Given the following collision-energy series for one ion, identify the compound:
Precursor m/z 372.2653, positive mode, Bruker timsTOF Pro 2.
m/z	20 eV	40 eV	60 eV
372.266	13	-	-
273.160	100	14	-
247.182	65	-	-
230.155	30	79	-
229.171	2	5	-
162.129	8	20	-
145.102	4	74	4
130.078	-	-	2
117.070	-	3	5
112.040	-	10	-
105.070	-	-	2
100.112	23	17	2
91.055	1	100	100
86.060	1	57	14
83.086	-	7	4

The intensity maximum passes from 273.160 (C16H21N2O2+) at low energy to 91.055 (C7H7+) at high energy.
adduct	[M+H]+
fragments	273.160 C16H21N2O2+, 247.182 C15H23N2O+, 230.155 C15H20NO+, 162.129 C11H16N+, 145.102 C11H13+, 100.112 C6H14N+, 91.055 C7H7+, 86.060 C4H8NO+
formula	C22H33N3O2
name	4-[(cyclohexylcarbamoyl)amino]-N-[(1-phenylcyclobutyl)methyl]butanamide
smiles	O=C(CCCNC(=O)NC1CCCCC1)NCC1(c2ccccc2)CCC1
